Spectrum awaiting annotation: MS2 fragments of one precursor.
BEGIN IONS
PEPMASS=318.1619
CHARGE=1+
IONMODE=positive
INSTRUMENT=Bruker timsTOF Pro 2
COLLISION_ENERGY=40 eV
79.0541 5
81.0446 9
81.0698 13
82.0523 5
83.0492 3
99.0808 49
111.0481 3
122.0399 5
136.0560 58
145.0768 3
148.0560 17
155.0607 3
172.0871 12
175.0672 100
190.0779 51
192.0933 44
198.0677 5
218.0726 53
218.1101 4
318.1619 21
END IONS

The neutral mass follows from [M+H]+ as 318.1619 - 1.0073 = 317.1546 Da.
Mass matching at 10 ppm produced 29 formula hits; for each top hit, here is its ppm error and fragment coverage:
C18H24NO2P +0.5 ppm, 74%
C8H22F2N7O2P +1.8 ppm, 82%
C17H20FN3O2 +2.1 ppm, 100%
C9H24FN5O4S +4.2 ppm, 72%
C12H23N5O3S +7.8 ppm, 94%
Fragment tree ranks C17H20FN3O2 first (+2.1 ppm, RDBE 9).
Reading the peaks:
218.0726 C11H9FN3O+, loss of C6H12O
192.0933 C10H11FN3+, loss of C7H10O2
190.0779 C10H9FN3+, loss of C7H12O2
175.0672 C10H8FN2+, loss of C7H13NO2
172.0871 C10H10N3+, loss of C7H11FO2
99.0808 C6H11O+, loss of C11H10FN3O
81.0698 C6H9+, loss of C11H12FN3O2
All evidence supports C17H20FN3O2 with the connectivity Cc1c(NC(=O)C2CCCOC2C)cnn1-c1ccccc1F.
